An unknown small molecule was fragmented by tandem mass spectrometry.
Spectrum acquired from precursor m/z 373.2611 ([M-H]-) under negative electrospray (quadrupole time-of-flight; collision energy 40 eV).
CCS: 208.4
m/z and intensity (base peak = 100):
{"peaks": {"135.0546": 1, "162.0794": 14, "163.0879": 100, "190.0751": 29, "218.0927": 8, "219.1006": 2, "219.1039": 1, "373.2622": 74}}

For [M-H]- the neutral molecule weighs 373.2611 + 1.0073 = 374.2684.
Got 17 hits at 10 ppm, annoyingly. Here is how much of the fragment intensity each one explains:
C21H34N4O2 +0.5 ppm, 99%
C14H34N10S -1.3 ppm, 86%
C16H35ClN8 +2.8 ppm, 89%
Top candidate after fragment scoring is C21H34N4O2 at +0.5 ppm with RDBE 7.
So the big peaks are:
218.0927 C11H12N3O2-, loss of C10H21N
190.0751 C10H10N2O2-, loss of C11H23N2
163.0879 C9H11N2O-, loss of C12H22N2O
162.0794 C9H10N2O-, loss of C12H23N2O
This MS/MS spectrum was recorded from CC1CCN(C(CNC(=O)c2c[nH]c(C(=O)N3CCCC3)c2)C(C)C)CC1, which has the formula C21H34N4O2.
Positional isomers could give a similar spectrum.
